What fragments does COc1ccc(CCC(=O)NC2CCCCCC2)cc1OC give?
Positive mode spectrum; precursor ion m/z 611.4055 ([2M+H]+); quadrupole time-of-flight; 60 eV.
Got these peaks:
strong (>30%): 151.0768 [C9H11O2+]
medium (5-30%): 97.1015 [C7H13+] 114.1299 193.0873 [C11H13O3+]
CCS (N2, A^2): 254.9
